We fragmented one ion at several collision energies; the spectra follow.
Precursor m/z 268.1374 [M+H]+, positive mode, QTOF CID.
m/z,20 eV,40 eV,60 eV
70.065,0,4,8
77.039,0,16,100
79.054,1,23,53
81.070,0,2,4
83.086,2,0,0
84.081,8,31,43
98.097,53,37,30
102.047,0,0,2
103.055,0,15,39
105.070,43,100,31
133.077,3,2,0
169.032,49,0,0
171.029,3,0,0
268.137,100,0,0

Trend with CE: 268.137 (C14H22NO2S+) dominant early, 77.039 (C6H5+) dominant late.
Give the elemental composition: C14H21NO2S. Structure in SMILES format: Cc1ccc(S(=O)(=O)N2CCCC(C)C2)cc1C.
